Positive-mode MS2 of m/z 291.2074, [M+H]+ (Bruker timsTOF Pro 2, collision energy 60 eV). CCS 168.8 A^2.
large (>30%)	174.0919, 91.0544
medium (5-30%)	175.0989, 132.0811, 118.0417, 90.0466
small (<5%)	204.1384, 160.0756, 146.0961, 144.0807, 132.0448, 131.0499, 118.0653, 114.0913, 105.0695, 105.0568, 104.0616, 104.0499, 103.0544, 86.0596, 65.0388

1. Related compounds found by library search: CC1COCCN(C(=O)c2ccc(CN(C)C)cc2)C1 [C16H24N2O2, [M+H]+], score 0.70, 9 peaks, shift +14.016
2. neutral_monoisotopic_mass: 290.1994
3. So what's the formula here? C17H26N2O2
4. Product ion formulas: 175.0989 C11H13NO+; 174.0919 C11H12NO+; 132.0811 C9H10N+; 118.0417 C8H6O+; 103.0544 C8H7+; 91.0544 C7H7+; 90.0466 C7H6+
5. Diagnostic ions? 91.0544 = benzyl/tropylium
6. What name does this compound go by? N-methyl-N-[2-(morpholin-4-yl)ethyl]-2-phenylbutanamide
7. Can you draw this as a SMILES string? CCC(C(=O)N(C)CCN1CCOCC1)c1ccccc1
